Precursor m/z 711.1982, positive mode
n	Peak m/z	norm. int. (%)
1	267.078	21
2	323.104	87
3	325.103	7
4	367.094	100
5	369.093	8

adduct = [2M+Na]+
formula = C14H20N2O6S
precursor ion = C28H40N4NaO12S2+
groups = carboxylic acid, amide, sulfonamide, benzene ring
smiles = CCOc1ccc(S(=O)(=O)N(C)C)cc1NC(=O)C(C)C(=O)O
instrument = Bruker timsTOF Pro 2
collision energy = 20/40/60 eV combined
ccs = 242.8
